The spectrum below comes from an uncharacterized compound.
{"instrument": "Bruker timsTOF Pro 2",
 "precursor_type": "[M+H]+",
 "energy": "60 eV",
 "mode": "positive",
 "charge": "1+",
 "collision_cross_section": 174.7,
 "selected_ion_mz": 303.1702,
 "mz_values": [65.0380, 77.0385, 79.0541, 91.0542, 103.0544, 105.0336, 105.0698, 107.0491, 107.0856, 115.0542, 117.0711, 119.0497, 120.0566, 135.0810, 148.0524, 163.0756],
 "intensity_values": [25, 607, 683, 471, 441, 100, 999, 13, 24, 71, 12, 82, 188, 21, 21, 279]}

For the [M+H]+ case the neutral comes to 303.1702 - 1.0073 = 302.1629 Da.
10 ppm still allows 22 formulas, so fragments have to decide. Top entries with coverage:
C17H22N2O3 -0.4 ppm, 100%
C10H22N8OS -2.7 ppm, 98%
C11H23N6O2P +3.0 ppm, 98%
C10H19FN8O2 +4.7 ppm, 98%
Equal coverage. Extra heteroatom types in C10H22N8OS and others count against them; C17H22N2O3 stands (-0.4 ppm, RDBE 8).
Fragments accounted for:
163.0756 C10H11O2+, loss of C7H12N2O
120.0566 C8H8O+, loss of C9H15N2O2
119.0497 C8H7O+, loss of C9H16N2O2
105.0698 C8H9+, loss of C9H14N2O3
105.0336 C7H5O+, loss of C10H18N2O2; benzoyl
103.0544 C8H7+, loss of C9H16N2O3
91.0542 C7H7+, loss of C10H16N2O3
79.0541 C6H7+, loss of C11H16N2O3
77.0385 C6H5+, loss of C11H18N2O3; phenyl
Matched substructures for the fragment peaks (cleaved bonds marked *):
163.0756 *C(=O)c1cc(C)c(OC)c(C)c1
105.0698 *c1cc(C)c(*)c(C)c1
103.0544 *c1cc(C)c(*)c(C)c1
Correct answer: COc1c(C)cc(C(=O)N2C3CCC2CC(=O)NC3)cc1C with formula C17H22N2O3
